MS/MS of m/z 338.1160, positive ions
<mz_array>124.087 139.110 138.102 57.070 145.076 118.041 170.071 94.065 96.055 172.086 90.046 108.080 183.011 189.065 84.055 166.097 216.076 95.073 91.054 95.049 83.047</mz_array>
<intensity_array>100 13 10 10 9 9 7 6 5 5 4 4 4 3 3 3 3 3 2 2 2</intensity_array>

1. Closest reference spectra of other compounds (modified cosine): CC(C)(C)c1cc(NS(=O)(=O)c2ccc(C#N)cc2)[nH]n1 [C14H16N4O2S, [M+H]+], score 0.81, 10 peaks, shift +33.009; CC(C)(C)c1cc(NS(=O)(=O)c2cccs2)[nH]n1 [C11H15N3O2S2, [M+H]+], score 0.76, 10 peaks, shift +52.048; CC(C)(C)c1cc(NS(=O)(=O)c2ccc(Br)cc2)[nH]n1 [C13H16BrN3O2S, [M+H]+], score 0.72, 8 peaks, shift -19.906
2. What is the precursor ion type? [M+H]+
3. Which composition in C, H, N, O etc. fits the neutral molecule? C15H19N3O4S
4. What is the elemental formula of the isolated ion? C15H20N3O4S+
5. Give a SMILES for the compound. Cc1ccc(S(=O)(=O)Nc2cc(C(C)(C)C)[nH]n2)cc1C(=O)O
6. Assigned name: 5-[(3-tert-butyl-1H-pyrazol-5-yl)sulfamoyl]-2-methylbenzoic acid
7. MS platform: Orbitrap ID-X
8. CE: NCE 60
